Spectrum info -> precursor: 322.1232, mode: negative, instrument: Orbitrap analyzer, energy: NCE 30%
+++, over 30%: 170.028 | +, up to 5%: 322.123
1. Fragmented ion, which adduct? [M-H]-
2. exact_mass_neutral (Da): 323.1304
3. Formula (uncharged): C15H21N3O3S
4. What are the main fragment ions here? 170.028 C7H8NO2S-
5. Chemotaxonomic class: Benzenesulfonamides
6. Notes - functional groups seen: sulfonamide, urea, benzene ring, pyrrolidine
7. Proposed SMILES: Cc1ccc(S(=O)(=O)NC(=O)NN2CC3CCCC3C2)cc1
8. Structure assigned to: gliclazide
